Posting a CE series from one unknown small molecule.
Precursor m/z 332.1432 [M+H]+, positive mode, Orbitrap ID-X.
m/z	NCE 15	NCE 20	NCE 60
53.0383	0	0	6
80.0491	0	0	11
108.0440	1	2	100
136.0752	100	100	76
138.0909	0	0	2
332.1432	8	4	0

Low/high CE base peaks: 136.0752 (C8H10NO+) / 108.0440 (C6H6NO+).
formula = C17H21N3O2S
name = 1-ETHYL-5-{[4-(THIOPHENE-2-CARBONYL)PIPERAZIN-1-YL]METHYL}-1,2-DIHYDROPYRIDIN-2-ONE
smiles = CCn1cc(CN2CCN(C(=O)c3cccs3)CC2)ccc1=O
